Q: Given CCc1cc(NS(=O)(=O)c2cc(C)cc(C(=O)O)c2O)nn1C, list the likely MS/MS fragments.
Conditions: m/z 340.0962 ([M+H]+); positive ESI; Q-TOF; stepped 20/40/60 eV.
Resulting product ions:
```text
110.0716 (54%)
124.0873 (6%)
125.0951 (100%)
322.0865 (81%)
340.0965 (15%)
```
CCS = 177.9
